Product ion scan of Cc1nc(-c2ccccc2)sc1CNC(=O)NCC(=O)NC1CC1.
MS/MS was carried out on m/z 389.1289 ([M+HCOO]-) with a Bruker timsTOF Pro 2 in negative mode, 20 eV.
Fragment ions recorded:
{"peaks": [[113.073,578,"C5H9N2O-"],[139.052,129,"C6H7N2O2-"],[229.042,27],[343.124,1000,"C17H19N4O2S-"]]}
Ion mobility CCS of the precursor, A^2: 196.5
